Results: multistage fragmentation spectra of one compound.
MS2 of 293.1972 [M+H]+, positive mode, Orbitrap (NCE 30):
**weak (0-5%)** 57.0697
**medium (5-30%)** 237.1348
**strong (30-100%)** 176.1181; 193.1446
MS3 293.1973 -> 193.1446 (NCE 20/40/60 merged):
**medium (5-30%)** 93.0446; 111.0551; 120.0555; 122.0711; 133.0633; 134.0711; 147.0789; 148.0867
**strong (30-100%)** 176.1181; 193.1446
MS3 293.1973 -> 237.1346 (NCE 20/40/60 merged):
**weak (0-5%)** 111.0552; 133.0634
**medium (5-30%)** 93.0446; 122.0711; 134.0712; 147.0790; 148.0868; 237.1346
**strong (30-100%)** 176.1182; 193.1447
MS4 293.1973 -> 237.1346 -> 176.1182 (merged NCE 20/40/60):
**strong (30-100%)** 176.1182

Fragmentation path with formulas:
C15H25N4O2+ -(C5H8O2)-> C10H17N4+
C15H25N4O2+ -(C4H8)-> C11H17N4O2+ -(CH3NO2)-> C10H14N3+
1. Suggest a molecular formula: C15H24N4O2
2. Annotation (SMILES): C1CCC(NC(=O)OC(C)(C)C)CN1c1ncccc1N
3. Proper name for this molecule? tert-butyl (1-(3-aminopyridin-2-yl)piperidin-3-yl)carbamate
